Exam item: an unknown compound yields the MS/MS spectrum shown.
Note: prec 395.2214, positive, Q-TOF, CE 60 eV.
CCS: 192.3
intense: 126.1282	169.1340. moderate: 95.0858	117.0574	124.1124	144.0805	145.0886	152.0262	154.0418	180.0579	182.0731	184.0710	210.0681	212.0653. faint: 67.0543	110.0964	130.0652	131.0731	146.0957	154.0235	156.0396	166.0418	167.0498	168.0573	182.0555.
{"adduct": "[M+H]+", "neutral_mass": "394.2136", "precursor_ion": "C20H32ClN4O2+", "fragments": "210.0681 C11H13ClNO+, 182.0731 C10H13ClN+, 180.0579 C10H11ClN+, 169.1340 C9H17N2O+, 152.0262 C8H7ClN+, 126.1282 C8H16N+, 124.1124 C8H14N+, 117.0574 C8H7N+", "formula": "C20H31ClN4O2", "rdbe": "7", "groups": "tertiary amine; aniline nitrogen; urea; benzene ring; morpholine; aryl chloride", "smiles": "CN1CCCCC(CNC(=O)NCc2cc(Cl)ccc2N2CCOCC2)C1"}
